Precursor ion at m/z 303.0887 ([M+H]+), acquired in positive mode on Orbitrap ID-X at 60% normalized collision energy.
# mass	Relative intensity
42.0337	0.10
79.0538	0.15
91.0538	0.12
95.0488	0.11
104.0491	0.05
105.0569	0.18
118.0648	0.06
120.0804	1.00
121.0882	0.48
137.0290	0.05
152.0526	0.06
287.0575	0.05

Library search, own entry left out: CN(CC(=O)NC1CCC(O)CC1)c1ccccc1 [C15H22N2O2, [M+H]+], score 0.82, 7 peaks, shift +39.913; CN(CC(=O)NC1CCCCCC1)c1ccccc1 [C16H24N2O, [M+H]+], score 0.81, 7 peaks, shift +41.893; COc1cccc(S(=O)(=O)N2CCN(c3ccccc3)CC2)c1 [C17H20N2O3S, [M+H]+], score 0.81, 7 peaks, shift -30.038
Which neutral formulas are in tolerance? C12H13F3N4S (+0.4 ppm), C11H20F2O3S2 (-2.5 ppm), C8H12FN8O2P (+3.1 ppm), C17H10N4O2 (+3.5 ppm), C8H17Cl2FN6O (-3.5 ppm); 27 CHNOPSFCl formulas within 5 ppm
Which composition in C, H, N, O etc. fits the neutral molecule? C12H13F3N4S
Peak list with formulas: 120.0804 C8H10N+; 91.0538 C7H7+; 79.0538 C6H7+
Any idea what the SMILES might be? CN(C)c1cccc(-n2c(C(F)(F)F)nn(C)c2=S)c1
